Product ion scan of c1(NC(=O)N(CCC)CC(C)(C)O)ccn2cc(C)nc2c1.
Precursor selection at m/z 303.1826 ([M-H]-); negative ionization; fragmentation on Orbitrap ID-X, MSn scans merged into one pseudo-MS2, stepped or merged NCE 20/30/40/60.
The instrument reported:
# mass/charge	Height
41.9983	3
65.0145	3
119.0615	6
120.0567	4
146.0722	100
172.0515	5
245.1405	6
303.1827	7
